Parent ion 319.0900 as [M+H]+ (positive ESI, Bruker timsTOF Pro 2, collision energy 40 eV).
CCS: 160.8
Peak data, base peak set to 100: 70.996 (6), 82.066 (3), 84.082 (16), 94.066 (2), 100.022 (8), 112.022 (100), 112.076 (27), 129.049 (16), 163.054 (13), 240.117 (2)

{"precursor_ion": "C11H19N4O3S2+", "fragments": "129.049 C5H9N2S+, 112.076 C6H10NO+, 112.022 C5H6NS+", "diagnostic_ions": "84.082 = tetrahydropyridinium (piperidine type)", "formula": "C11H18N4O3S2", "rdbe": "5", "groups": "amide, sulfonamide, piperidine, thiazole", "smiles": "Cc1ncc(CNC(=O)C2CCN(S(N)(=O)=O)CC2)s1"}
